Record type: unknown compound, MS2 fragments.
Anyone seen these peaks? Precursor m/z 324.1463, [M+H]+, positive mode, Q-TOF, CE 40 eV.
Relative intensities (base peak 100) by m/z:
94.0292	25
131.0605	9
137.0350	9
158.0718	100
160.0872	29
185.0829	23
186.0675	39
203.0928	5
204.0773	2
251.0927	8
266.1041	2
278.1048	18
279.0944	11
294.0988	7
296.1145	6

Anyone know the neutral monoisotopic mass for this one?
323.1382
Elemental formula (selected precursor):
C17H18N5O2+
Give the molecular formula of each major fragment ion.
186.0675 C10H8N3O+, 185.0829 C10H9N4+, 160.0872 C9H10N3+, 158.0718 C9H8N3+, 94.0292 C5H4NO+
Suggest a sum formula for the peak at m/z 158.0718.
C9H8N3+
The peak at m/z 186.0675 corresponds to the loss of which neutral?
C7H10N2O
What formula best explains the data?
C17H17N5O2
Sum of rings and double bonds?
12
What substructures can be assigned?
amide, pyridine, pyrazole
Translate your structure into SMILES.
CCOc1cccc(NC(=O)c2cncc(-c3cnn(C)c3)c2)n1
So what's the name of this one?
N-(6-ethoxypyridin-2-yl)-5-(1-methyl-1H-pyrazol-4-yl)pyridine-3-carboxamide
